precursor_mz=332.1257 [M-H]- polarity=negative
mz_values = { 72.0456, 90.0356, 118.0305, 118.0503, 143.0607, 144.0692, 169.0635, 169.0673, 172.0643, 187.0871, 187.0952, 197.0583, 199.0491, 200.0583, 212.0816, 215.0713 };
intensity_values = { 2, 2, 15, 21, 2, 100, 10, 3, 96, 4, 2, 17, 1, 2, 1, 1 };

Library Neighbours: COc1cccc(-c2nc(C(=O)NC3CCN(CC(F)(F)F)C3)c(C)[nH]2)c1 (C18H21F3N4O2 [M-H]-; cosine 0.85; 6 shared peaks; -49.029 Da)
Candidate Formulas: C16H19N3O5 (+1.5 ppm), C17H15N7O (-2.5 ppm), C12H26F2NO3PS (-2.8 ppm), C17H20FN3OS (+5.6 ppm), C16H28ClNS2 (-6.6 ppm); 54 CHNOPSFCl formulas within 10 ppm
Formula: C16H19N3O5
Fragments: 197.0583 C8H9N2O4-; 187.0871 C11H11N2O-; 172.0643 C10H8N2O-; 144.0692 C9H8N2-; 118.0503 C4H8NO3-
Smiles: COc1cccc(-c2nc(C(=O)NCC(C)(O)C(=O)O)c(C)[nH]2)c1
Instrument: Bruker timsTOF Pro 2
Collision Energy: 60 eV
Ccs: 175.9
